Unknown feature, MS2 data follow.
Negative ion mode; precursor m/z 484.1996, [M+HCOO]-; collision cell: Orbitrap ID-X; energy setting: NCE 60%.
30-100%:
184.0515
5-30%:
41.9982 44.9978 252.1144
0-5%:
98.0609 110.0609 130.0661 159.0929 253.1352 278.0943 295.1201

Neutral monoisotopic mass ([M+HCOO]-): 484.1996 - 44.9982 = 439.2014 Da
63 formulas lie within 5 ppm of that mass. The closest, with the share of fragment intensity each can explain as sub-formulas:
C21H28F3N5S -0.8 ppm, 100%
C23H26FN5O3 -1.3 ppm, 100%
C26H25N5O2 +1.3 ppm, 100%
C24H30N3O3P -2.5 ppm, 100%
C25H30ClN3O2 -2.9 ppm, 100%
Candidate C26H25N5O2 preferred (+1.3 ppm, RDBE 17); candidates such as C21H28F3N5S achieve the same coverage only with more heteroatom kinds.
Can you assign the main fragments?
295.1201 C16H15N4O2-, loss of C11H11NO2
252.1144 C15H14N3O-, loss of C12H12N2O3
184.0515 C10H6N3O-, loss of C17H20N2O3
110.0609 C6H8NO-, loss of C21H18N4O3
41.9982 CNO-, loss of C26H26N4O3; cyanate
Observed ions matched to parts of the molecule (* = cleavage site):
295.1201 *NC(=O)C1CCN(c2ncnc3c2oc2ccccc23)CC1
252.1144 *C1CCN(c2ncnc3c2oc2ccccc23)CC1
184.0515 *N(*)c1ncnc2c1oc1ccccc12
110.0609 *C(=O)C1CCN(*)CC1
What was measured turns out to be O=C(NCCc1c[nH]c2ccccc12)C1CCN(c2ncnc3c2oc2ccccc23)CC1, i.e. C26H25N5O2.
